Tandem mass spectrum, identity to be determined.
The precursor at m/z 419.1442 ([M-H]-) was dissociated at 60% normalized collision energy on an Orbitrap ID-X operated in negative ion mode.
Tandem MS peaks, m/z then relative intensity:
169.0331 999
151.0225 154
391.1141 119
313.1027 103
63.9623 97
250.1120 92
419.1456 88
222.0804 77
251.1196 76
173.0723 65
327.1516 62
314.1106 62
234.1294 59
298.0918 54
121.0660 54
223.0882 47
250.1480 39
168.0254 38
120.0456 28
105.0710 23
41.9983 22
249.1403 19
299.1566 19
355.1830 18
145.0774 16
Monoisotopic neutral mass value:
420.1508
What's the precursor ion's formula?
C24H23N2O3S-
Fragmentation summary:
391.1141 C22H19N2O3S-, 313.1027 C17H17N2O2S-, 251.1196 C16H15N2O-, 250.1120 C16H14N2O-, 222.0804 C14H10N2O-, 169.0331 C8H9O2S-, 151.0225 C8H7OS-, 63.9623 O2S-
Formula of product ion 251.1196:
C16H15N2O-
Neutral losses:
C2H4 (ethylene) to 391.1141
Chemical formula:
C24H24N2O3S
What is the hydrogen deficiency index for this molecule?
14
Q: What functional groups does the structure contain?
amide, aniline nitrogen, sulfonamide, benzene ring
Output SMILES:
Cc1ccc(C)c(S(=O)(=O)Nc2ccc3c(c2)CCCN3C(=O)c2ccccc2)c1
Name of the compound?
N-(1-benzoyl-1,2,3,4-tetrahydroquinolin-6-yl)-2,5-dimethylbenzene-1-sulfonamide
